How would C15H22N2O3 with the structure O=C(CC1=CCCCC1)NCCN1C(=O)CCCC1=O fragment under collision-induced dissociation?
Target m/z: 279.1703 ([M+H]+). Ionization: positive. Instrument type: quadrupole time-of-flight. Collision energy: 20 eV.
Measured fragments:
STRONG (30-100%): 140.0709; 157.0975; 279.1713
MEDIUM (5-30%): 95.0857; 139.0872; 183.0770
WEAK (0-5%): 123.0807; 166.1234
